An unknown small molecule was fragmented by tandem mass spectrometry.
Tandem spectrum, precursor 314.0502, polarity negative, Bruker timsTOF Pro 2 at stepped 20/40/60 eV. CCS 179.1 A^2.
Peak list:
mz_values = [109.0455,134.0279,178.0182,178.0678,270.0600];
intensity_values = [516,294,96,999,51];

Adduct [M-H]- -> M = 314.0502 + 1.0073 = 315.0575 Da
Mass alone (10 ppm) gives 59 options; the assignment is C13H14FNO5S, error -0.6 ppm, RDBE 7.
Given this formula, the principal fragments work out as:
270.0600 C12H13FNO3S-, loss of carbon dioxide (CO2)
178.0678 C10H9FNO-, loss of C3H4O4S
178.0182 C5H8NO4S-, loss of C8H5FO
134.0279 C4H8NO2S-, loss of C9H5FO3
109.0455 C7H6F-, loss of C6H7NO5S
Which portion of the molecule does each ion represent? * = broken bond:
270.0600 *C1CS(=O)(=O)CCN1C(=O)Cc1ccc(F)cc1
178.0678 *CCN(*)C(=O)Cc1ccc(F)cc1
178.0182 *N1CCS(=O)(=O)CC1C(=O)O
134.0279 *C1CS(=O)(=O)CCN1*
Solution: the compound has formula C13H14FNO5S and SMILES O=C(O)C1CS(=O)(=O)CCN1C(=O)Cc1ccc(F)cc1.
